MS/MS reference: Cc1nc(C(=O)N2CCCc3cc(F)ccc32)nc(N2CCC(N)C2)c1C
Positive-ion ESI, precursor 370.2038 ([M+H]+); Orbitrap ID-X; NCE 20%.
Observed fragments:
163.0979;0.03 [C8H11N4+]  191.1290;0.11 [C10H15N4+]  370.2032;1.00 [C20H25FN5O+]
